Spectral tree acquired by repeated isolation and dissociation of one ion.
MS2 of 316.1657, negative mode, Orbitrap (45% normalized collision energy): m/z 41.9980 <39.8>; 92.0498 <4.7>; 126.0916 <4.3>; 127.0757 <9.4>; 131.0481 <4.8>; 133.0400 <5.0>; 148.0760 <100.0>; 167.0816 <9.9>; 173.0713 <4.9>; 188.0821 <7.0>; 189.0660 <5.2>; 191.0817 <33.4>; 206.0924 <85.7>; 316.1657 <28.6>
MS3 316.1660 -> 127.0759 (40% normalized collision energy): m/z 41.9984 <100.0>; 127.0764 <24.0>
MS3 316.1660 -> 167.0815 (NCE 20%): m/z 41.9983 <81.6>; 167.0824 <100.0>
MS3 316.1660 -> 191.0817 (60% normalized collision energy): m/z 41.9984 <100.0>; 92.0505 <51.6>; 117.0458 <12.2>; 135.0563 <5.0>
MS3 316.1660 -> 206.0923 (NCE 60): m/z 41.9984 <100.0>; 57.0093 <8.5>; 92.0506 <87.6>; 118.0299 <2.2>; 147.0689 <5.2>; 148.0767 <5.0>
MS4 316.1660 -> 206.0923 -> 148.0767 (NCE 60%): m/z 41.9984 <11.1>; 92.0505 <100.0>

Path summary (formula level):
C17H22N3O3- -(C9H11NO)-> C8H11N2O2-
C17H22N3O3- -(C7H11NO)-> C10H11N2O2-
C17H22N3O3- -(C7H10O)-> C10H12N3O2- -(CH2N2O)-> C9H10NO-
{"adduct": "[M-H]-", "formula": "C17H23N3O3", "name": "N-(4-{[2-(cyclohexylcarbonyl)hydrazino]carbonyl}phenyl)propanamide", "smiles": "O=C(NNC(=O)c1ccc(NC(=O)CC)cc1)C1CCCCC1"}
